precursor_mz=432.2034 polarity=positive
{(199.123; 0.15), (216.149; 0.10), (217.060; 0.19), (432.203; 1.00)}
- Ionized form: [M+H]+
- Anyone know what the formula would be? C24H25N5O3
- Enter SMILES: c12ccccc1NC(=O)C(CC(=O)NC1CCN(Cc3ccc(C#N)cc3)CC1)NC2=O
- Which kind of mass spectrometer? Orbitrap ID-X
- Which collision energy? NCE 20%
